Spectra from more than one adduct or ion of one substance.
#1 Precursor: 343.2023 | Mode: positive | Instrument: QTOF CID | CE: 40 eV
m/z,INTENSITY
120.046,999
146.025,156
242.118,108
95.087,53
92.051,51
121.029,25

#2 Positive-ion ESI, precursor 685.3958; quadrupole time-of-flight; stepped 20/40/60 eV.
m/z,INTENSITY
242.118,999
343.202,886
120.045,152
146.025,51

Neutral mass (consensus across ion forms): 342.1950 from 343.2023 as [M+H]+; 342.1943 from 685.3958 as [2M+H]+
- Give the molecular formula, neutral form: C20H26N2O3
- Product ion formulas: from the [M+H]+ precursor, 242.118 C15H16NO2+, 146.025 C8H4NO2+, 120.046 C7H6NO+, 95.087 C7H11+, 92.051 C6H6N+
- Can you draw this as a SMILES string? O=C(CC1=CCCCC1)Nc1ccc(C(=O)NC2CCOCC2)cc1
- Name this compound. 4-[2-(cyclohex-1-en-1-yl)acetamido]-N-(oxan-4-yl)benzamide
